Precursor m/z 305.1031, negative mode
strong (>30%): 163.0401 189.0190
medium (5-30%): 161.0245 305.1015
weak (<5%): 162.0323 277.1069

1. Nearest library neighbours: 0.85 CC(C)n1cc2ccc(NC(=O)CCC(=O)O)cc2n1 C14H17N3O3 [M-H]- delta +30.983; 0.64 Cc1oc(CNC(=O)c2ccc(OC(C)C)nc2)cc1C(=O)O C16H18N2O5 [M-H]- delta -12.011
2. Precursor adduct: [M-H]-
3. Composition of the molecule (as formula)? C16H18O6
4. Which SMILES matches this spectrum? CC1CCCC2OC2C(=O)c2c(O)cc(O)cc2CC(=O)O1
5. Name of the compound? 10,11-Epoxycurvularin
6. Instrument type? Orbitrap ID-X
7. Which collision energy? NCE 30%
